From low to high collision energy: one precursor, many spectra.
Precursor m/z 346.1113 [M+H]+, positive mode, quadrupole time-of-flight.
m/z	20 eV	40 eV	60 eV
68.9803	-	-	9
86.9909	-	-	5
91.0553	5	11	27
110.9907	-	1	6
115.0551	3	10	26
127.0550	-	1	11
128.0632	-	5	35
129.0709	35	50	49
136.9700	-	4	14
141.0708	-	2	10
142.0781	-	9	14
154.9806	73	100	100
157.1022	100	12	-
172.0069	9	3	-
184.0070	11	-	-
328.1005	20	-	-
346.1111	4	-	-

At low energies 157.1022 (C12H13+) dominates the spectrum; 154.9806 (C6H3O3S+) does so at high energies.
Q: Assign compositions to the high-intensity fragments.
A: 328.1005 C18H18NO3S+, 184.0070 C7H6NO3S+, 157.1022 C12H13+, 154.9806 C6H3O3S+, 142.0781 C11H10+, 141.0708 C11H9+, 136.9700 C6HO2S+, 129.0709 C10H9+
Q: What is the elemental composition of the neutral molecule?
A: C18H19NO4S
Q: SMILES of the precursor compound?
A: O=C(O)c1csc(C(=O)NCC2(CO)CCC2c2ccccc2)c1
